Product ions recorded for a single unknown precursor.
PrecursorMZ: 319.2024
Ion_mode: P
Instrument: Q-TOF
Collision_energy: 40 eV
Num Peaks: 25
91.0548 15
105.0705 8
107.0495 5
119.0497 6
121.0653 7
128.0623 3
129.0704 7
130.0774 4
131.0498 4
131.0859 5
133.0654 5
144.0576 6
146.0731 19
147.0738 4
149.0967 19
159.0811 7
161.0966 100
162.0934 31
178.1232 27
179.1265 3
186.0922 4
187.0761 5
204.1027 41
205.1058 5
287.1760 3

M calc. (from [M+H]+): 319.2024 - 1.0073 = 318.1951 Da
17 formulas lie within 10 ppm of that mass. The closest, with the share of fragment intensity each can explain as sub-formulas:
C18H26N2O3 +2.5 ppm, 86%
C8H24F2N8O3 +3.7 ppm, 31%
C12H27N6O2P +5.7 ppm, 26%
C11H23FN8O2 +7.3 ppm, 55%
C13H24F2N6O -8.9 ppm, 33%
Of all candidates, C18H26N2O3 explains the product ions best (+2.5 ppm, RDBE 7).
MS2 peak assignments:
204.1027 C12H14NO2+, loss of C6H13NO
178.1232 C11H16NO+, loss of C7H11NO2
162.0934 C10H12NO+, loss of C8H15NO2
161.0966 C11H13O+, loss of C7H14N2O2
149.0967 C10H13O+, loss of C8H14N2O2
Bond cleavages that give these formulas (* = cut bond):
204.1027 *C(=O)N1CCc2cccc(OC)c2CC1
178.1232 *N1CCc2cccc(OC)c2CC1
162.0934 *Oc1cccc2c1CCN(*)CC2
161.0966 *CCc1cccc(OC)c1CC*
Final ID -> COCC(NC(=O)N1CCc2cccc(OC)c2CC1)C1CC1 | C18H26N2O3
